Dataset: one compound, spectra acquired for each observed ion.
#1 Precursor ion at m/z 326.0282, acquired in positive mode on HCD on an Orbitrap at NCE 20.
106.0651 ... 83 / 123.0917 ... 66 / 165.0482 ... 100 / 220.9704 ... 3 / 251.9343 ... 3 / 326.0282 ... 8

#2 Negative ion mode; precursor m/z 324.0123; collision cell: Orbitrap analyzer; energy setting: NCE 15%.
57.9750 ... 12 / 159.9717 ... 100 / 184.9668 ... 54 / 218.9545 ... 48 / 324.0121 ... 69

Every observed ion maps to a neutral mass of 325.0209 from 326.0282 as [M+H]+; 325.0196 from 324.0123 as [M-H]-.
Q: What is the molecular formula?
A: C14H13Cl2N3S
Q: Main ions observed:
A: from the [M-H]- precursor, 218.9545 C7H5Cl2N2S-, 159.9717 C6H4Cl2N-, 57.9750 CNS-
Q: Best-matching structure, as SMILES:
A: S=C(NCCc1ccccn1)Nc1ccc(Cl)c(Cl)c1
